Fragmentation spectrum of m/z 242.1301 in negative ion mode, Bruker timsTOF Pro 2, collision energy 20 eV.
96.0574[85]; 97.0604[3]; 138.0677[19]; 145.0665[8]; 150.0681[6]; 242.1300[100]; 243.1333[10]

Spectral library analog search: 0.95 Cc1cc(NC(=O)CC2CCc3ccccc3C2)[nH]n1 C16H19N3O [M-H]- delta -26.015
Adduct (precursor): [M-H]-
Which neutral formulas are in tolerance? C6H19ClFN7 (-0.3 ppm), C14H17N3O (+0.9 ppm), C13H22ClNO (-6.6 ppm), C8H19F2N3O3 (-8.5 ppm); 8 CHNOPSFCl formulas within 10 ppm
Identify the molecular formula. C14H17N3O
What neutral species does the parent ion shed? C7H8 (toluene) to 150.0681
Which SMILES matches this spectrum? Cc1cc(NC(=O)CCCc2ccccc2)[nH]n1
